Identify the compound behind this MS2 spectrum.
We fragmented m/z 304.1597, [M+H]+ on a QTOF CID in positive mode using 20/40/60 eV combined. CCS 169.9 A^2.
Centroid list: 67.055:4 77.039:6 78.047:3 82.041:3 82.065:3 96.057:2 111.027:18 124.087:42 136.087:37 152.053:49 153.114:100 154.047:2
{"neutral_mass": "303.1518", "precursor_ion": "C15H22N5S+", "fragments": "153.114 C7H13N4+, 152.053 C8H10NS+, 136.087 C7H10N3+, 124.087 C6H10N3+, 111.027 C6H7S+, 82.065 C5H8N+, 82.041 C3H4N3+, 67.055 C5H7+", "formula": "C15H21N5S", "rdbe": "8", "groups": "secondary amine, thiazole", "smiles": "Cc1nc2c(s1)C(NCc1nnc3n1CCCC3)CCC2"}
